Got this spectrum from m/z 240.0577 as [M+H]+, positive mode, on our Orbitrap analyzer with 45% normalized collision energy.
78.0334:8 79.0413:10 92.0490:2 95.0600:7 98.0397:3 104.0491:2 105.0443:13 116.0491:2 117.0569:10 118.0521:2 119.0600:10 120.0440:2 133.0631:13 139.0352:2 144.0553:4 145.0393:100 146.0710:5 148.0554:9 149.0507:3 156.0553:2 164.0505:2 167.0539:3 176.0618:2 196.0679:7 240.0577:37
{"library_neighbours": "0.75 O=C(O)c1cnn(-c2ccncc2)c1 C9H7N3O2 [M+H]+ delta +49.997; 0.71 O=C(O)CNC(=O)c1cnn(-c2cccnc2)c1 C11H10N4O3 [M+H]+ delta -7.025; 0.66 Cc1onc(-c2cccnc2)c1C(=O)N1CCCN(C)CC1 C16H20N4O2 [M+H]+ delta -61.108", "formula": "C10H7F2N3O2", "fragments": "196.0679 C9H8F2N3+, 146.0710 C8H8N3+, 144.0553 C8H6N3+, 79.0413 C5H5N+, 78.0334 C5H4N+", "rdbe": "8", "smiles": "n1ccc(-n2ncc(C(=O)O)c2C(F)F)cc1"}
